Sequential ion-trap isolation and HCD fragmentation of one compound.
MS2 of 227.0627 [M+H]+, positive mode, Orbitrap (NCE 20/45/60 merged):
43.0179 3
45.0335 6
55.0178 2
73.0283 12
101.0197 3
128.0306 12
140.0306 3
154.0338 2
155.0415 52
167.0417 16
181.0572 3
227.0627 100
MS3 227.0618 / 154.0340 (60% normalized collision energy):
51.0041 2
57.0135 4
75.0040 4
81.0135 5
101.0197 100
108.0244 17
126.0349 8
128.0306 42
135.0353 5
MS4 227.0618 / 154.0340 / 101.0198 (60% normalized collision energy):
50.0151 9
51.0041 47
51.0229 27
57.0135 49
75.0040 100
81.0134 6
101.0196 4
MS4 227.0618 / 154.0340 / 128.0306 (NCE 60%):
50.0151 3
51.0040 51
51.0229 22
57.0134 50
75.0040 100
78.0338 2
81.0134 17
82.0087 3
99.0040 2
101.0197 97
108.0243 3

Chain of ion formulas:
C10H9F2N2O2+, minus C3H5O2 gives C7H4F2N2+, minus CN gives C6H4F2N+
formula	C10H8F2N2O2
smiles	c1(F)cc2ncn(CCC(=O)O)c2cc1F
